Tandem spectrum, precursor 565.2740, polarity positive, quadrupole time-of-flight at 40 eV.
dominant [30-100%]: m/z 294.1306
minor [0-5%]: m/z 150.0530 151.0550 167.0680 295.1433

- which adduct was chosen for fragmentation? [2M+Na]+
- Proposed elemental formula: C13H21NO5
- Main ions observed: 294.1306 C13H21NNaO5+
- Resolved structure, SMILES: C(=O)(CC1(OC)CCC1)N1CCOCC1CC(=O)O
